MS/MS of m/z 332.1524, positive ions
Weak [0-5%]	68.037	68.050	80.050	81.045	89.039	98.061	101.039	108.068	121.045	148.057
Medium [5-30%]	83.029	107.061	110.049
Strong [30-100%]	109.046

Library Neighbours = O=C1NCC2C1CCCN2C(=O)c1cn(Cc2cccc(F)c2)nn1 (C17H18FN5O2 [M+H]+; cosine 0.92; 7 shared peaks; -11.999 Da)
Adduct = [M+H]+
Neutral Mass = 331.1445
Formula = C16H18FN5O2
Fragments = 109.046 C7H6F+
Smiles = C1NCC2OCCN(C(=O)c3cn(Cc4cccc(F)c4)nn3)C12
Instrument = Bruker timsTOF Pro 2
Collision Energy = 60 eV
Ccs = 184.9
